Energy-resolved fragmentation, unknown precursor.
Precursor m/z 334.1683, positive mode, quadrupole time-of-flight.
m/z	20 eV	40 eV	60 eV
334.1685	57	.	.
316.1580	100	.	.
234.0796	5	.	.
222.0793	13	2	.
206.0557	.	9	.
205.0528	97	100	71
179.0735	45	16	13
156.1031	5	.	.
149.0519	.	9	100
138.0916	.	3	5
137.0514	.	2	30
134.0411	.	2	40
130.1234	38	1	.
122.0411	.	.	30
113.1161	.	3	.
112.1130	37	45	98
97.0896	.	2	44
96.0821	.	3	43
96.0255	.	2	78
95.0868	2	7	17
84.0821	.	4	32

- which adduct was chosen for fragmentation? [M+H]+
- Which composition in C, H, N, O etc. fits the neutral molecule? C16H20FN5O2
- Write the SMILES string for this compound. CC(C)(O)C1CCCN1C(=O)Nc1ccn(-c2ncccc2F)n1
